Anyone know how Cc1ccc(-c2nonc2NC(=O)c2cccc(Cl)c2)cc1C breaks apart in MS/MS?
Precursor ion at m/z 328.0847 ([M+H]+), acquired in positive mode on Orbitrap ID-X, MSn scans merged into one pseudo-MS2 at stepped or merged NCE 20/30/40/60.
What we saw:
strong (>30%): 298.088 148.076 139.006 138.995 131.073 129.010 116.049 105.070 75.023
medium (5-30%): 328.085 133.076 133.065 123.081 120.081 111.000 95.049 89.039 79.054 77.038 51.023
